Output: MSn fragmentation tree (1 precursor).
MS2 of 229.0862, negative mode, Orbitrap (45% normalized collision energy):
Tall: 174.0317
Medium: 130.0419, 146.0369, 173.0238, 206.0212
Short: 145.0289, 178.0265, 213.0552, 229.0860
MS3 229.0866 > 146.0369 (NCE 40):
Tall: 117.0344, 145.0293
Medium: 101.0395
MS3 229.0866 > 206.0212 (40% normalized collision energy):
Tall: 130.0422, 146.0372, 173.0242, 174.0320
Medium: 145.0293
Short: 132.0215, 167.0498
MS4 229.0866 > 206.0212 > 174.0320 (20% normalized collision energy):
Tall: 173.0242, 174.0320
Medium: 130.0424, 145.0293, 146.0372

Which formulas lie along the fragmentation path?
C14H13O3- -(C5H7O)-> C9H6O2-
1. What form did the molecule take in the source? [M-H]-
2. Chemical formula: C14H14O3
3. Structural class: Coumarins and derivatives / Hydroxycoumarins
4. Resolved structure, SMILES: CC(C)=CCc1cc2ccc(=O)oc2cc1O
5. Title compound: Demethylsuberosin
6. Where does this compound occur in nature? Angelica gigas, Brosimum rubescens, Citrus sulcata, among others
